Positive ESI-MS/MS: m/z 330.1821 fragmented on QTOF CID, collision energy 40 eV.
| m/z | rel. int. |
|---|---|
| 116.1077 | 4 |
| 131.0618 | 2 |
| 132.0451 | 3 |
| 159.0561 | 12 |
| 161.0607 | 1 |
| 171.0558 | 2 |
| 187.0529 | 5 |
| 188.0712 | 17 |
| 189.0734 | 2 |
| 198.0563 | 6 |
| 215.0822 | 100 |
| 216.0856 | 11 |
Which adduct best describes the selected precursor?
[M+H]+
Anyone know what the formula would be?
C18H23N3O3
Output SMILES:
CC1CN(Cc2c[nH]nc2-c2ccc3c(c2)OCCO3)CCCO1
